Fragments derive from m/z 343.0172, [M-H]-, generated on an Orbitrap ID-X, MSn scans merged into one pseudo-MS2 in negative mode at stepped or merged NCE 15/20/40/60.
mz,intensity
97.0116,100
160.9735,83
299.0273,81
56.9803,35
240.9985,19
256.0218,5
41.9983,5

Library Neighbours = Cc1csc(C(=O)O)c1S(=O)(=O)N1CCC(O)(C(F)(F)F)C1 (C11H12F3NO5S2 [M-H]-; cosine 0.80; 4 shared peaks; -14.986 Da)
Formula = C11H12N4O5S2
Neutral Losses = CO2 (carbon dioxide) to 299.0273
Rdbe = 8
Smiles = Cc1cc(S(=O)(=O)Nc2cnn(CC(N)=O)c2)sc1C(=O)O
